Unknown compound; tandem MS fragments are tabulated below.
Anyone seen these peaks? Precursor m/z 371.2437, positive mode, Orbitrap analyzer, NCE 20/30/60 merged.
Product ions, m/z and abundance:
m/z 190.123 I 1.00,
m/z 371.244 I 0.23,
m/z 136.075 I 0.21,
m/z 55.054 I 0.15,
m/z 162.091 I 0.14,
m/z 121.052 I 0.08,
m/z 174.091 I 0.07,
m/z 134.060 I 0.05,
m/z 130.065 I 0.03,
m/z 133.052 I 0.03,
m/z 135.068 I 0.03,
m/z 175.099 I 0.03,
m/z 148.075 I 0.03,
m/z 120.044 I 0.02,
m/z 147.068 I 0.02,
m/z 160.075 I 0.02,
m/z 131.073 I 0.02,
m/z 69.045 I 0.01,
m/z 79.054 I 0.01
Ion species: [M+H]+
Which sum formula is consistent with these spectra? C21H30N4O2
Suggested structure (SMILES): COc1ccccc1N1CCC(NC2CC(Cn3cccn3)CC2O)CC1
